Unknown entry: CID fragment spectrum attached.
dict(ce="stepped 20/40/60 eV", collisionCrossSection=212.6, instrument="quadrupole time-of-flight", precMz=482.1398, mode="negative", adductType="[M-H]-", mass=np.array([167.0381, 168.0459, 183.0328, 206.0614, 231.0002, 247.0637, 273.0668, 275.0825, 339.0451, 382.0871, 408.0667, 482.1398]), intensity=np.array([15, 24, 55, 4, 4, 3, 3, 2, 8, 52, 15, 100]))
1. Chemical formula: C24H25N3O6S
2. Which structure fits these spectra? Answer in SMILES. CC(C)(C)OC(=O)NCCOc1cccc(NS(=O)(=O)c2ccc3c4c(cccc24)C(=O)N3)c1
